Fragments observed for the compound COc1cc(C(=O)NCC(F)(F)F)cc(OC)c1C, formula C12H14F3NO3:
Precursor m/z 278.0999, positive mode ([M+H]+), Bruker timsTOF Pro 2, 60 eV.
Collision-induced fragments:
91.055,1.00 "C7H7+"; 123.044,0.85; 77.038,0.46 "C6H5+"; 106.010,0.35 "C3H2F2NO+"; 107.049,0.34 "C7H7O+"; 95.049,0.32; 138.068,0.29 "C8H10O2+"; 109.065,0.28 "C7H9O+"; 79.054,0.27; 78.046,0.24; 108.056,0.21 "C7H8O+"; 137.060,0.20 "C8H9O2+"; 65.038,0.17; 110.072,0.14 "C7H10O+"; 122.073,0.13 "C8H10O+"; 105.034,0.09 "C7H5O+"
Ion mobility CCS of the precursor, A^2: 159.2
